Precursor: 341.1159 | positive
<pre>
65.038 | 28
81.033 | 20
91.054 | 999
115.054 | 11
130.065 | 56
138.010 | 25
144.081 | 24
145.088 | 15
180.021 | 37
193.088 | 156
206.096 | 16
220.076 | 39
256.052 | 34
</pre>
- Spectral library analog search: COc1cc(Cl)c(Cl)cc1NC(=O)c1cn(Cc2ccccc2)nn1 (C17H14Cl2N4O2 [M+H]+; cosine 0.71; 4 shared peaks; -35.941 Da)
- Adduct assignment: [M+H]+
- Anyone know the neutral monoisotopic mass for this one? 340.1091
- Molecular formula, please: C18H17ClN4O
- Proposed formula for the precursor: C18H18ClN4O+
- Identify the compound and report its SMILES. CCN(Cc1ccccc1)C(=O)c1cn(-c2ccccc2Cl)nn1
- MS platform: Orbitrap ID-X
- Which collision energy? 60% (normalized)
